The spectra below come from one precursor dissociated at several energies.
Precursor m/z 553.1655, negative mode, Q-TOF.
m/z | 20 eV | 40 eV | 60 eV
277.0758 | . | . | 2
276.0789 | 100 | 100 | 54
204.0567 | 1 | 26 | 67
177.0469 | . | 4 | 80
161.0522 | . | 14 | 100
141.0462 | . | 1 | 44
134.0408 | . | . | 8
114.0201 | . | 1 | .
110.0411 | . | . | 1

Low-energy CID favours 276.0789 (C13H11FN3O3-), whereas high-energy CID favours 161.0522 (C9H6FN2-).
{"adduct": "[2M-H]-", "fragments": "276.0789 C13H11FN3O3-, 161.0522 C9H6FN2-, 141.0462 C9H5N2-", "formula": "C13H12FN3O3", "name": "3-{[1-(2-fluorophenyl)-1H-pyrazol-4-yl]formamido}propanoic acid", "smiles": "O=C(O)CCNC(=O)c1cnn(-c2ccccc2F)c1"}
